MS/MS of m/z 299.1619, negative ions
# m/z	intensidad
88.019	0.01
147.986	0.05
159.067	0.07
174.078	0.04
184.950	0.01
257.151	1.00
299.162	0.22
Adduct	[M-H]-
Candidate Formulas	C15H28N2S2 (-0.7 ppm), C15H20N6O (-2.3 ppm), C7H22ClFN10 (-3.2 ppm); 10 CHNOPSFCl formulas within 5 ppm
Formula	C15H20N6O
Precursor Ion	C15H19N6O-
Fragments	257.151 C13H17N6-, 174.078 C8H8N5-, 159.067 C8H7N4-
Smiles	CC(=O)N1CCC(Nc2ccc3nnc(C4CC4)n3n2)CC1
Instrument	Orbitrap ID-X
Collision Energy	30% (normalized)
